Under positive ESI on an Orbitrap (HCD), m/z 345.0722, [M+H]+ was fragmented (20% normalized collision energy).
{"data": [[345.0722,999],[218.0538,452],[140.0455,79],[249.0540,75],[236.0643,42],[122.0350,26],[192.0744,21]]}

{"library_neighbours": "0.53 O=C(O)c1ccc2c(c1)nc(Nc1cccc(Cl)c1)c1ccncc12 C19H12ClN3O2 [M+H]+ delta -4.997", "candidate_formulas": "C14H12ClF3N4O (-0.7 ppm), C12H8F4N6O2 (+1.3 ppm), C13H13FN2O8 (-1.9 ppm), C15H7F3N6O (+4.6 ppm); 59 CHNOPSFCl formulas within 5 ppm", "formula": "C14H12ClF3N4O", "smiles": "O=C(Nc1ccc(Cl)cc1)c1cnn2c1NCCC2C(F)(F)F"}
